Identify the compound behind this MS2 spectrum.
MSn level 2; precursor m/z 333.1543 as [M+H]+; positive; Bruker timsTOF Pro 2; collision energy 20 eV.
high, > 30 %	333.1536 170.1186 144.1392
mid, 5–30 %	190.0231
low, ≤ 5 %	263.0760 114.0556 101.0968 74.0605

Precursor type [M+H]+; M(neutral) = 333.1543 - 1.0073 = 332.1470 Da.
formula_candidates=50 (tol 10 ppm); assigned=C14H19F3N4O2; error=+3.0 ppm; rdbe=6
Identify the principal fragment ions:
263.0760 C9H10F3N4O2+, loss of C5H10
190.0231 C6H3F3N3O+, loss of C8H17NO
170.1186 C9H16NO2+, loss of C5H4F3N3
144.1392 C8H18NO+, loss of C6H2F3N3O
74.0605 C3H8NO+, loss of C11H12F3N3O
Fragmentation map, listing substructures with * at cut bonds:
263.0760 *CN(CCO*)C(=O)Nc1ccc(C(F)(F)F)nn1
190.0231 *C(=O)Nc1ccc(C(F)(F)F)nn1
170.1186 *C(=O)N1CCOC(C(C)(C)C)C1
144.1392 *N1CCOC(C(C)(C)C)C1
Final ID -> CC(C)(C)C1CN(C(=O)Nc2ccc(C(F)(F)F)nn2)CCO1 | C14H19F3N4O2
